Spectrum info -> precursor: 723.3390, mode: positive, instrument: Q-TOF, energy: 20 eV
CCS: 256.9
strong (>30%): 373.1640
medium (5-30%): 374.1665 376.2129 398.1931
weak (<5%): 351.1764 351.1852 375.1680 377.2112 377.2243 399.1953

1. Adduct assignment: [2M+Na]+
2. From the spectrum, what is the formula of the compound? C20H22N4O2
3. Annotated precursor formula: C40H44N8NaO4+
4. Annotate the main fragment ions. 373.1640 C20H22N4NaO2+
